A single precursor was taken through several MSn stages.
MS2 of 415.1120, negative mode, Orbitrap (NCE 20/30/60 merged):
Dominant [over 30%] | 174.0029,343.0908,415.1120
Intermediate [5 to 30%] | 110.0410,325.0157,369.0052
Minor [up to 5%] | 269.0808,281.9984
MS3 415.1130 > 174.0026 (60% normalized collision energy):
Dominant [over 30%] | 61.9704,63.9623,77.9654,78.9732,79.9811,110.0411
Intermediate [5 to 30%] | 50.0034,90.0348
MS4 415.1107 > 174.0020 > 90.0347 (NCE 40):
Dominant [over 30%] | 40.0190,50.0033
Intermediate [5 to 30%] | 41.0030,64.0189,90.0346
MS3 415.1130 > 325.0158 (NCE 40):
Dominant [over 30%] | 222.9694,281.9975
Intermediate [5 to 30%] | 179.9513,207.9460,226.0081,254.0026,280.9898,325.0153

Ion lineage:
C21H20FN2O4S- -(C15H15NO2)-> C6H5FNO2S-
Ion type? [M-H]-. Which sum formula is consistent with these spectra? C21H21FN2O4S. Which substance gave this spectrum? Ramatroban. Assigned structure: O=C(O)CCn1c2c(c3ccccc31)CC(NS(=O)(=O)c1ccc(F)cc1)CC2.
